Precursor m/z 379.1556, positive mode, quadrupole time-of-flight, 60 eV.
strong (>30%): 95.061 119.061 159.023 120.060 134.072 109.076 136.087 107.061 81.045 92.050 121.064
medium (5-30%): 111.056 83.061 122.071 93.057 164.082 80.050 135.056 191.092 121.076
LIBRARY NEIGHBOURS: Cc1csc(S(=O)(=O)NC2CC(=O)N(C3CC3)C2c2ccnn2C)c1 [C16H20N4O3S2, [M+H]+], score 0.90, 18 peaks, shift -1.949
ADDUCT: [M+H]+
NEUTRAL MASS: 378.1474
CANDIDATE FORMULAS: C13H29ClFN2O5P (-0.9 ppm), C13H29ClF2N4S2 (-1.8 ppm), C16H22N6O3S (+2.4 ppm), C15H23F5O5 (+4.7 ppm), C10H22ClF3N8O2 (-6.1 ppm); 113 CHNOPSFCl formulas within 10 ppm
FORMULA: C16H22N6O3S
SMILES: Cc1c(S(=O)(=O)NC2CC(=O)N(C3CC3)C2c2ccnn2C)cnn1C
